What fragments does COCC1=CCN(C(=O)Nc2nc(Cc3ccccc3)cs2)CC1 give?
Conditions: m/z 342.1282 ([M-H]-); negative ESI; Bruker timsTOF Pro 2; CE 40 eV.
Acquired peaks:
312.1186[5] (C17H18N3OS-)
215.0296[6] (C11H7N2OS-)
189.0610[8]
189.0486[61] (C10H9N2S-)
174.0358[5]
162.0646[9]
156.1290[2]
147.0278[13]
147.0240[7]
120.0426[4]
97.9954[54] (C3H2N2S-)
94.0674[100] (C6H8N-)
92.0495[4] (C6H6N-)
CCS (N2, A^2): 266.2
